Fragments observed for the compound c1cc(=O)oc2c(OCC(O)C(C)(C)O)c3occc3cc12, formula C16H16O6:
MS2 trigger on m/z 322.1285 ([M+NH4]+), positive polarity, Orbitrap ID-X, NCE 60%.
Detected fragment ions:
large, over 30%: 67.054 [C5H7+] / 145.029 / 147.044 / 173.024 [C10H5O3+] / 203.034 [C11H7O4+]
medium, 5 to 30%: 131.049 / 157.029 [C10H5O2+] / 175.039 [C10H7O3+]
